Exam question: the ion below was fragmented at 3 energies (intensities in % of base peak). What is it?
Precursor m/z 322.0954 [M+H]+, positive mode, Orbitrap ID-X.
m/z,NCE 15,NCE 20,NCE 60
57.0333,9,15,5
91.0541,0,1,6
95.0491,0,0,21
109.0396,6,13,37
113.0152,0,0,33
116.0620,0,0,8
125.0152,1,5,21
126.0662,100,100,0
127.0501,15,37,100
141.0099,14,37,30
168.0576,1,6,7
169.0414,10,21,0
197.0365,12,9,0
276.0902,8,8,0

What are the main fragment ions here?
197.0365 C10H10ClO2+, 169.0414 C9H10ClO+, 141.0099 C7H6ClO+, 126.0662 C5H8N3O+, 125.0152 C7H6Cl+, 113.0152 C6H6Cl+, 109.0396 C5H5N2O+, 57.0333 C3H5O+
Molecular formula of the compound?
C15H16ClN3O3
Please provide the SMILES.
CCC(NC(=O)c1cc(C)[nH]n1)(C(=O)O)c1ccc(Cl)cc1
